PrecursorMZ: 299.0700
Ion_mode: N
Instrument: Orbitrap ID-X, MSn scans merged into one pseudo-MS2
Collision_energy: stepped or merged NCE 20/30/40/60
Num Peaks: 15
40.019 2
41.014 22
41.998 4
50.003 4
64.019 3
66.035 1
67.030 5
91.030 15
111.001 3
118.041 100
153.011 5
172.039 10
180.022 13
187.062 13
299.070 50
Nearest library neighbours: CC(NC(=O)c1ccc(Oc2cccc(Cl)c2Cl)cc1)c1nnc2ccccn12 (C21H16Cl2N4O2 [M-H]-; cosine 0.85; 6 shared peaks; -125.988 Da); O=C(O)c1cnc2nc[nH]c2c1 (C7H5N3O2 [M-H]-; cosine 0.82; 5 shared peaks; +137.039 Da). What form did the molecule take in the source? [M-H]-. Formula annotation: C15H13ClN4O. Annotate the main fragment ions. 187.062 C9H7N4O-, 180.022 C9H7ClNO-, 172.039 C8H4N4O-, 153.011 C8H6ClO-, 118.041 C6H4N3-, 50.003 C3N-, 41.998 CNO-. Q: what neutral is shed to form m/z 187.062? C6H5Cl. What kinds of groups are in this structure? amide; benzene ring; pyridine; aryl chloride. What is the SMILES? CC(NC(=O)c1ccc(Cl)cc1)c1nnc2ccccn12.
